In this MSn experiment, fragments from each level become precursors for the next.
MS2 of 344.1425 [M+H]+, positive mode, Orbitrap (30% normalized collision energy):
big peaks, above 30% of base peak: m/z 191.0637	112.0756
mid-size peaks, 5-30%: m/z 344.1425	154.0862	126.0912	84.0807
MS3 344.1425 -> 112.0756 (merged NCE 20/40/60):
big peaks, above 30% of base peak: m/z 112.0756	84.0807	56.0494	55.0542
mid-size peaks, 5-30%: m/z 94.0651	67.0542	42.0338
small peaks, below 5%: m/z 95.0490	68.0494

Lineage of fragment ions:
C18H22N3O2S+ -(C12H12N2OS)-> C6H10NO+
Q: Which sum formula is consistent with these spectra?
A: C18H21N3O2S
Q: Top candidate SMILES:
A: CC(=O)N1CCC(C(=O)Nc2nc(-c3ccccc3C)cs2)CC1
